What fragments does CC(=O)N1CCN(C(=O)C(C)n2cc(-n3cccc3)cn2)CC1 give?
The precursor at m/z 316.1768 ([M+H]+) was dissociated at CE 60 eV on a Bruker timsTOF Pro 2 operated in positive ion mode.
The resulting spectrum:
peak	M/Z	relative abundance [%]	Annotation
1	70.0653	9	C4H8N+
2	77.0383	10
3	79.0543	16
4	80.0494	35	C5H6N+
5	85.0761	17	C4H9N2+
6	87.0915	25	C4H11N2+
7	92.0497	48	C6H6N+
8	93.0450	18	C5H5N2+
9	106.0655	57	C7H8N+
10	107.0608	33	C6H7N2+
11	112.0761	12	C6H10NO+
12	113.1071	13	C6H13N2+
13	116.0500	19
14	117.0574	15
15	118.0527	20
16	119.0601	16	C7H7N2+
17	132.0682	32
18	133.0764	100
19	143.0609	11	C9H7N2+
20	160.0870	41	C9H10N3+
Ion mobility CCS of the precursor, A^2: 171.6
